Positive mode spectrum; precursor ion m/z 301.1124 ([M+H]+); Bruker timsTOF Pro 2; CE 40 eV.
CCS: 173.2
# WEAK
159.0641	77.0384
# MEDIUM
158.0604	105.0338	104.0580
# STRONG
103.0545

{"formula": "C15H16N4OS", "smiles": "CCc1nnc(SCc2ncc(-c3ccccc3)o2)n1C"}
